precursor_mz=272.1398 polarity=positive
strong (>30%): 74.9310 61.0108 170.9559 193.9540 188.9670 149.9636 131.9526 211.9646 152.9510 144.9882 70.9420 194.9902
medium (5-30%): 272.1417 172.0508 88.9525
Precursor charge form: [M+H-H2O]+
Formulas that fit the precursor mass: C15H19N3O3 (+1.5 ppm), C10H22F3N3OS (-1.7 ppm), C13H21F2N3S (+2.3 ppm), C12H20FN3O4 (-2.4 ppm), C13H24NO4P (-4.2 ppm); 11 CHNOPSFCl formulas within 5 ppm
State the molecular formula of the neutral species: C15H19N3O3
Assign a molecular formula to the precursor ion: C15H18N3O2+
Exercise: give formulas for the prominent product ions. 172.0508 C9H6N3O+
Identify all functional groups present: amide; alcohol; benzene ring
Q: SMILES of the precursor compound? CCn1nc(C(=O)NC(C)(C)CO)c(=O)c2ccccc21
Instrument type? Orbitrap ID-X
Collision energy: stepped or merged NCE 20/30/60
